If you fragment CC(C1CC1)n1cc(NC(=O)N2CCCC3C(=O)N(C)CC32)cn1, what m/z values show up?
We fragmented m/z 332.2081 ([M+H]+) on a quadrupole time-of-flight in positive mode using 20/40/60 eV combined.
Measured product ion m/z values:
mz,intensity,formula
69.0706,6,C5H9+
96.0812,9,C6H10N+
124.0761,14,C7H10NO+
138.0907,6,C8H12NO+
153.1027,26,C8H13N2O+
155.1184,29,C8H15N2O+
178.0978,8,C9H12N3O+
181.0975,100,C9H13N2O2+
264.1458,76,C12H18N5O2+
332.2084,13,C17H26N5O2+
